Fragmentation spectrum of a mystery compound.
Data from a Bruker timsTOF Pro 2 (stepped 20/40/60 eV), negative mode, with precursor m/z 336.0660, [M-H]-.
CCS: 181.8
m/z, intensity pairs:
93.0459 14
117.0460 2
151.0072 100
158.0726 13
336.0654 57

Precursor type [M-H]-; M(neutral) = 336.0660 + 1.0073 = 337.0733 Da.
Accurate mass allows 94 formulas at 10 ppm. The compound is C17H12ClN5O (+0.7 ppm, 14 rings plus double bonds).
Assign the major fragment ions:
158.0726 C9H8N3-, loss of C8H3ClN2O
151.0072 C7H4ClN2-, loss of C10H7N3O
93.0459 C5H5N2-, loss of C12H6ClN3O
Everything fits Cc1c(C(=O)Nc2ccc(Cl)c(C#N)c2)cnn1-c1ccccn1, a C17H12ClN5O molecule.
